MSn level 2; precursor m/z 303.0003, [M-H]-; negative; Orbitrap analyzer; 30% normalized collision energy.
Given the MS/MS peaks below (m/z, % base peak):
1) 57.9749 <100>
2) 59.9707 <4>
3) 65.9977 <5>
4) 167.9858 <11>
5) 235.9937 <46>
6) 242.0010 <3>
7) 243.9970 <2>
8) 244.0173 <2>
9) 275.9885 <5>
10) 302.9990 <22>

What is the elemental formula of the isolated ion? C12H7N4O2S2-
Deduce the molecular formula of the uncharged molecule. C12H8N4O2S2
functional_groups: lactam, nitrile, thiophene, pyrimidine
Proposed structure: s1cccc1C1c2c([nH]c(=S)[nH]c2=O)NC(=O)C1C#N
